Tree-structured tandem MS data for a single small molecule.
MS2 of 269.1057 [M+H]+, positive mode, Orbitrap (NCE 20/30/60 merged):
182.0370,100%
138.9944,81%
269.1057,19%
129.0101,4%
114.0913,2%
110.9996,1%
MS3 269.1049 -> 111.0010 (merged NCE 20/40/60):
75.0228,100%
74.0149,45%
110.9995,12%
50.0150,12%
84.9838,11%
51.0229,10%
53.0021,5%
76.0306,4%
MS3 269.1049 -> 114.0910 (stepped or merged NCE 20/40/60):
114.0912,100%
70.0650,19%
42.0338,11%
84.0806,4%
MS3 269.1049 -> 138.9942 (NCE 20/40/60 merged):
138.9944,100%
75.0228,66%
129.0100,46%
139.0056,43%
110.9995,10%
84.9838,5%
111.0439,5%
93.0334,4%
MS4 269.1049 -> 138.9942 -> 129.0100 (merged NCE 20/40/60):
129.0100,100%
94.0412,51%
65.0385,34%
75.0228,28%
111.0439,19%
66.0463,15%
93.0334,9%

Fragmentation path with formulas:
C13H18ClN2O2+ -(C7H6ClNO)-> C6H12NO+
C13H18ClN2O2+ -(C6H14N2O)-> C7H4ClO+
formula: C13H17ClN2O2
class: Benzenoids > Benzene and substituted derivatives > Benzoic acids and derivatives
name: moclobemide
smiles: O=C(NCCN1CCOCC1)c1ccc(Cl)cc1
